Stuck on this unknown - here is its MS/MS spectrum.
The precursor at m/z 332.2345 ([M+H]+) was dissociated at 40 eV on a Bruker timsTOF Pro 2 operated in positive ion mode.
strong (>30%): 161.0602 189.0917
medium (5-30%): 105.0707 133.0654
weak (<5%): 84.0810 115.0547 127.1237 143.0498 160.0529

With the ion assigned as [M+H]+, the free molecule has mass 332.2345 - 1.0073 = 331.2272.
Formula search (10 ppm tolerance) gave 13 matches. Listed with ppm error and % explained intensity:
C12H29N9S +1.7 ppm, 99%
C19H29N3O2 +3.8 ppm, 100%
C9H27F2N9O2 +5.0 ppm, 88%
C14H30ClN7 +6.3 ppm, 95%
C14H29F4N3O +7.7 ppm, 88%
Fragment-based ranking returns C19H29N3O2; error = +3.8 ppm, RDBE = 7.
Peak-by-peak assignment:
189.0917 C12H13O2+, loss of C7H17N3
161.0602 C10H9O2+, loss of C9H21N3
133.0654 C9H9O+, loss of C10H21N3O
105.0707 C8H9+, loss of C11H21N3O2
Explained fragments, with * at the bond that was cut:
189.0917 *C(C)c1cc2cccc(OCC)c2o1
161.0602 *c1cc2cccc(OCC)c2o1
Spectrum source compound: CCOc1cccc2cc(C(C)NCC3CN(C)CCN3C)oc12, C19H29N3O2.
